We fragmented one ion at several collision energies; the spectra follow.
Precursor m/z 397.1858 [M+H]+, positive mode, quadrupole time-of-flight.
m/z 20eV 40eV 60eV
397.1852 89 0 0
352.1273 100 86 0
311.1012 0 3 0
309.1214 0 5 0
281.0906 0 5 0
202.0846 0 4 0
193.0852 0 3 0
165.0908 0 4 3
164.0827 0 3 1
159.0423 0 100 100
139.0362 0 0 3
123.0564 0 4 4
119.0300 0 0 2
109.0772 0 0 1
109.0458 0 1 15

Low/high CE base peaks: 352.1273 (C17H17F3N3O2+) / 159.0423 (C8H6F3+).
Q: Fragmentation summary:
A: 352.1273 C17H17F3N3O2+, 159.0423 C8H6F3+
Q: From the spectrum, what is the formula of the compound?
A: C19H23F3N4O2
Q: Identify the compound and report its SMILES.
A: Cc1nc(C(=O)N(CCN(C)C)Cc2cccc(C(F)(F)F)c2)c(=O)[nH]c1C
